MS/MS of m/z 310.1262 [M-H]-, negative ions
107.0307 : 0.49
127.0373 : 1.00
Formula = C16H19F2NO3
Fragments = 127.0373 C7H5F2-, 107.0307 C7H4F-
Groups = carboxylic acid; amide; benzene ring; piperidine; aryl fluoride
Smiles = Cc1cc(F)c(C(=O)N2CCCCC2CCC(=O)O)cc1F
Instrument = Bruker timsTOF Pro 2
Collision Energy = 40 eV
Ccs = 178.1
